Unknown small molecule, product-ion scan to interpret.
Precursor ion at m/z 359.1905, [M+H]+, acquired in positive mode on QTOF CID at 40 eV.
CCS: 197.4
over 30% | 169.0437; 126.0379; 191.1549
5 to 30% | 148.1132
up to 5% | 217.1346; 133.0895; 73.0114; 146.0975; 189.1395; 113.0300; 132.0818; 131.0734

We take [M+H]+, so the intact neutral weighs 359.1905 - 1.0073 = 358.1832 Da.
Elemental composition C19H26N4OS (+1.4 ppm, RDBE 9), picked from 55 formulas within 10 ppm.
Explained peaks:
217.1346 C13H17N2O+, loss of C6H10N2S
191.1549 C12H19N2+, loss of C7H8N2OS
169.0437 C7H9N2OS+, loss of C12H18N2
148.1132 C10H14N+, loss of C9H13N3OS
126.0379 C6H8NS+, loss of C13H19N3O
Possible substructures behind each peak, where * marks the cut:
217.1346 *C(=O)N1CCN(c2cc(C)ccc2C)CC1
191.1549 *N1CCN(c2cc(C)ccc2C)CC1
169.0437 *C(=O)NCCc1ncc(C)s1
126.0379 *CCc1ncc(C)s1
These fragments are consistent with 4-(2,5-dimethylphenyl)-N-[2-(5-methyl-1,3-thiazol-2-yl)ethyl]piperazine-1-carboxamide, C19H26N4OS (Cc1ccc(C)c(N2CCN(C(=O)NCCc3ncc(C)s3)CC2)c1).
